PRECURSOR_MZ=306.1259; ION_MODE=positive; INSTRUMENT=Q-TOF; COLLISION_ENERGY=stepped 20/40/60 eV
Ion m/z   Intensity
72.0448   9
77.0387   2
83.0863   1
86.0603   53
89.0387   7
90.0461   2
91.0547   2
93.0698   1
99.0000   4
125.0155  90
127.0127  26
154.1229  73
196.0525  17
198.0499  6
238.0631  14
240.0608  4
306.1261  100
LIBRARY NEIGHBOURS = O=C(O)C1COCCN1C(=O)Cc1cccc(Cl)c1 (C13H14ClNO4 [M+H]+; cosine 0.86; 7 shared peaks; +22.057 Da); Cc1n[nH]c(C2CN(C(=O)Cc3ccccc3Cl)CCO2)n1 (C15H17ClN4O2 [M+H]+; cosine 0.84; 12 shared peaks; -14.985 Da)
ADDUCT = [M+H-H2O]+
FORMULA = C17H22ClNO3
SMILES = O=C(Cc1cccc(Cl)c1)N1CCOCC1C1CCCC1O
NAME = 2-(3-chlorophenyl)-1-[3-(2-hydroxycyclopentyl)morpholin-4-yl]ethan-1-one
